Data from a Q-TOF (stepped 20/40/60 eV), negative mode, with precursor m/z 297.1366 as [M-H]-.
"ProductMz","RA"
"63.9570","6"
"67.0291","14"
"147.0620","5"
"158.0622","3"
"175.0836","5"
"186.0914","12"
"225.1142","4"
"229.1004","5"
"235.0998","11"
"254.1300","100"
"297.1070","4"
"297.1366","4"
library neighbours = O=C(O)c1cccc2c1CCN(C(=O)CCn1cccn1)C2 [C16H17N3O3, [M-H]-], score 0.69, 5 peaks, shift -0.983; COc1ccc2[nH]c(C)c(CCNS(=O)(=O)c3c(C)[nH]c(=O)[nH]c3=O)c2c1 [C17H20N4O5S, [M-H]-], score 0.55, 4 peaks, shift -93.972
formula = C16H18N4O2
smiles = O=C(N)C1c2ccccc2CCN1C(=O)CCn1cccn1
